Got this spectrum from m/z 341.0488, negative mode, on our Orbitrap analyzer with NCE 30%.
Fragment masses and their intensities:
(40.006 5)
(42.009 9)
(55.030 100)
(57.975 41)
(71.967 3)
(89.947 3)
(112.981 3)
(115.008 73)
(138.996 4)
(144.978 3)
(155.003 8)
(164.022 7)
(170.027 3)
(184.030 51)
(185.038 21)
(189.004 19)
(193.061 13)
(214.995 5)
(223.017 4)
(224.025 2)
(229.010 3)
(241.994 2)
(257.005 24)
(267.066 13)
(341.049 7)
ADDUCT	[M-H]-
NEUTRAL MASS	342.0569
PRECURSOR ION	C11H13N6O3S2-
FRAGMENTS	257.005 C9H9N2O3S2-; 214.995 C7H7N2O2S2-; 155.003 C4H3N4OS-; 115.008 C2H3N4S-; 57.975 CNS-
FORMULA	C11H14N6O3S2
RDBE	8
GROUPS	ester, amide, thioether, thiazole
SMILES	CCOC(=O)c1sc(NC(=O)CSc2nnnn2C)nc1C
NAME	Ethyl 4-methyl-2-[[2-(1-methyltetrazol-5-yl)sulfanylacetyl]amino]-1,3-thiazole-5-carboxylate
